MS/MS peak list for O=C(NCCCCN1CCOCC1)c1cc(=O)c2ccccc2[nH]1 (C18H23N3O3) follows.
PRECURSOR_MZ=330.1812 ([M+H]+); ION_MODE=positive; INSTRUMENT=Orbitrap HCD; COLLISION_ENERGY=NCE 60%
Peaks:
55.0539 <16> [C4H7+] 56.0493 <2> [C3H6N+] 72.0805 <3> [C4H10N+] 73.0644 <4> [C4H9O+] 98.0961 <3> [C6H12N+] 100.0753 <9> [C5H10NO+]
142.1223 <54> [C8H16NO+] 144.0440 <4> [C9H6NO+] 146.0594 <4> [C9H8NO+] 162.0546 <100> 171.0551 <47> [C10H7N2O+] 190.0495 <10>
198.0910 <3> 201.0657 <10> [C11H9N2O2+] 225.1023 <5> [C14H13N2O+] 243.1130 <8> [C14H15N2O2+]
